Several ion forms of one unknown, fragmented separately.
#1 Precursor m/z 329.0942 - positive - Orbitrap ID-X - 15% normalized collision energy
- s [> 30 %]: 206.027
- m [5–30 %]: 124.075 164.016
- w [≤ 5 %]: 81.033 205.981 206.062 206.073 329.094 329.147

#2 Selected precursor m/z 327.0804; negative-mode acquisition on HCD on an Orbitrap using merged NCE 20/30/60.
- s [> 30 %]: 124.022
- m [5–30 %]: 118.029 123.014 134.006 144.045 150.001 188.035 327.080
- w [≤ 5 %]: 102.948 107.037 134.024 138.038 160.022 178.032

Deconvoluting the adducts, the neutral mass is 328.0869 from 329.0942 as [M+H]+, 328.0877 from 327.0804 as [M-H]-.
1. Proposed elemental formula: C17H16N2O3S
2. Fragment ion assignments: from the [M-H]- precursor, 150.001 C7H4NOS-, 144.045 C9H6NO-, 134.006 C7H4NS-, 124.022 C6H6NS-, 118.029 C7H4NO-
3. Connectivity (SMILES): c12ccccc1SC(CC(=O)Nc1ccccc1OC)C(=O)N2
